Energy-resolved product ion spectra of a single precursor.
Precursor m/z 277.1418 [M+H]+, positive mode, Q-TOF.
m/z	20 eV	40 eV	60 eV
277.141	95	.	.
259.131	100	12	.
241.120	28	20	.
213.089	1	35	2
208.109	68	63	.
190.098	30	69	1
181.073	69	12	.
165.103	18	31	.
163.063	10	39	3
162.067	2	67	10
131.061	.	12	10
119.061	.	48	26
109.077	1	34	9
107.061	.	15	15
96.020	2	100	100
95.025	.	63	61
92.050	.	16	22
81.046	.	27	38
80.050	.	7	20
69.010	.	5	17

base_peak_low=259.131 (C12H15N6O+); base_peak_high=96.020 (C3H2N3O+)
- What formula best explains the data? C12H16N6O2
- Enter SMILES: CCn1nccc1C1OCCC1NC(=O)c1nc[nH]n1
